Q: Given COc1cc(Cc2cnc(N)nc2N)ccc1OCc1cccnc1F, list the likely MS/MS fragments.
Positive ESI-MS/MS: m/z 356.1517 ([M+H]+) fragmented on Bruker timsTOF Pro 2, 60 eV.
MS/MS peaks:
# Small peaks [below 5%]
106.0404 [C5H4N3+]; 158.0620; 200.0817 [C11H10N3O+]; 203.0921 [C10H11N4O+]; 215.0932 [C11H11N4O+]
# Mid-size peaks [5-30%]
81.0447; 110.0590 [C6H8NO+]; 187.0976 [C10H11N4+]; 217.1088 [C11H13N4O+]; 243.0881 [C12H11N4O2+]
# Big peaks [above 30% of base peak]
123.0670 [C5H7N4+]; 245.1036 [C12H13N4O2+]
